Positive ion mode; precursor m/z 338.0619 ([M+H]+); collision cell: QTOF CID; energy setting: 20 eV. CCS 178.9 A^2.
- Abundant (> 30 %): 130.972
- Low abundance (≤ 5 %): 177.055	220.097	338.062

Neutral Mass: 337.0539
Formula: C16H16ClNO3S
Precursor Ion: C16H17ClNO3S+
Fragments: 130.972 C5H4ClS+
Smiles: s1c(Cl)ccc1CN(C)C(=O)CCc1ccc(C(=O)O)cc1
